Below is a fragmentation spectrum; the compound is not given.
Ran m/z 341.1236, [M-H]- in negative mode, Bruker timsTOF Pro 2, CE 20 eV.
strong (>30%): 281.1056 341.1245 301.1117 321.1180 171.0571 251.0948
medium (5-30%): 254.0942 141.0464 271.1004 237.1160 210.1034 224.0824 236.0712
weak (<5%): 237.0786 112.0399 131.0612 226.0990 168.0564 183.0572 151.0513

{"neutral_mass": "342.1304", "formula": "C15H17F3N4O2", "groups": "amide; tertiary amine; benzene ring; morpholine; imidazole; trifluoromethyl", "smiles": "O=C(NCc1nc2ccccc2[nH]1)C1COCCN1CC(F)(F)F"}
